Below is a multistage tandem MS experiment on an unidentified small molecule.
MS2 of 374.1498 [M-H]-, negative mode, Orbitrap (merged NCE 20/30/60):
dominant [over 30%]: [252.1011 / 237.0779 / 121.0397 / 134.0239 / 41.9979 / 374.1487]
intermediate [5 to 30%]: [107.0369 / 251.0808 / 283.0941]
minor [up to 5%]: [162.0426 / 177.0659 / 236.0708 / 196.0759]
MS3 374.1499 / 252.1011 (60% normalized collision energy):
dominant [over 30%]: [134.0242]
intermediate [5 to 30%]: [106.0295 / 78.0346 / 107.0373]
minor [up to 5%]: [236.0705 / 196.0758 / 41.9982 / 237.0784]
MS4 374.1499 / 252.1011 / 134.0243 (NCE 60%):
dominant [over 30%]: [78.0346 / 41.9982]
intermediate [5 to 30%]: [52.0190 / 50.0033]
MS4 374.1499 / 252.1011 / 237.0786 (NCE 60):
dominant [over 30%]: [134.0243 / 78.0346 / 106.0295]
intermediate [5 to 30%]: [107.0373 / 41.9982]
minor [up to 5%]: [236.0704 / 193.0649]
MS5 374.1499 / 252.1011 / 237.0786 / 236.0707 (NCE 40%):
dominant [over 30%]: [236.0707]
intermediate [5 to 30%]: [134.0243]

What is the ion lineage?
C22H20N3O3-, minus C6H6N2O gives C16H14NO2-, minus C9H10 gives C7H4NO2-
C22H20N3O3-, minus C6H6N2O gives C16H14NO2-, minus CH3 gives C15H11NO2-, minus H gives C15H10NO2-
Determine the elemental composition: C22H21N3O3. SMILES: N(C(=O)C(Cc1ccccc1)NC(=O)c1cccnc1)c1ccc(OC)cc1.
